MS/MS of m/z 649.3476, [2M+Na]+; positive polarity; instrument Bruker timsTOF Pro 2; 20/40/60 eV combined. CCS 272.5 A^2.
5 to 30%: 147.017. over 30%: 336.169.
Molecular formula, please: C18H23N3O2. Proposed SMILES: o1nc(NC(=O)N(C)C2CCC(c3ccccc3)CC2)cc1C. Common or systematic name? 1-methyl-3-(5-methyl-1,2-oxazol-3-yl)-1-(4-phenylcyclohexyl)urea.
